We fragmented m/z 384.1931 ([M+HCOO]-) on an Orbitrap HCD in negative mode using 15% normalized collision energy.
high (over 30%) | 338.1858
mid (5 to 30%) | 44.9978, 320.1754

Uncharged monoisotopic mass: 339.1947. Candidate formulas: C11H27FN7O2P (+0.3 ppm), C20H25N3O2 (+0.6 ppm), C15H28F3N3S (-2.1 ppm), C19H30ClNO2 (-4.7 ppm); 15 CHNOPSFCl formulas within 5 ppm. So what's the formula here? C20H25N3O2. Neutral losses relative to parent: CH2O2 (formic acid from the adduct) to 338.1858. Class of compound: Anilides. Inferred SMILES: Cc1ccc(C(=O)NCCCCCC(=O)Nc2ccccc2N)cc1.
